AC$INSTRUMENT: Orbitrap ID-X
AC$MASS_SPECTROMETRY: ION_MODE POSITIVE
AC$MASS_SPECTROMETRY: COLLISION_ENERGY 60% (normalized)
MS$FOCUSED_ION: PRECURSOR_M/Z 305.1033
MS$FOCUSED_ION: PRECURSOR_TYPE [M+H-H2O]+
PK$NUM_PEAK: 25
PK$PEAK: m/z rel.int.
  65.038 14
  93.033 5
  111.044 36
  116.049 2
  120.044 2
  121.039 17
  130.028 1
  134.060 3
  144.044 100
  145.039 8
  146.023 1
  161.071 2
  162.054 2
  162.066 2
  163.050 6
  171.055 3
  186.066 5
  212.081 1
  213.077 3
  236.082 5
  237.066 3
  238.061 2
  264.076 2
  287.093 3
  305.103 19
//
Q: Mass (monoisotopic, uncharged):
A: 322.1066
Q: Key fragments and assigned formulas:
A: 213.077 C11H9N4O+, 186.066 C10H8N3O+, 93.033 C6H5O+, 65.038 C5H5+
Q: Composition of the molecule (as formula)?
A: C17H14N4O3
Q: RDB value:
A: 13
Q: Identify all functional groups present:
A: carboxylic acid; phenol; aniline nitrogen; benzene ring; pyrimidine
Q: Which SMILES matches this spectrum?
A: Oc1cccc(Nc2nccc(Nc3ccccc3C(=O)O)n2)c1
Q: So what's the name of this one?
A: 4-anilinopyrimidine 8c
